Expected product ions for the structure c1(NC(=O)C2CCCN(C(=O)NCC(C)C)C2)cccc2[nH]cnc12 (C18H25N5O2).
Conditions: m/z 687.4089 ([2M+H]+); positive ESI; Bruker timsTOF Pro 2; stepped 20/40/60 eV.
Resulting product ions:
{"ions": {"344.209": 1.00,"245.140": 0.44,"211.144": 0.28,"112.077": 0.09,"134.072": 0.09,"227.129": 0.08,"84.081": 0.06,"212.142": 0.03,"146.073": 0.03}}
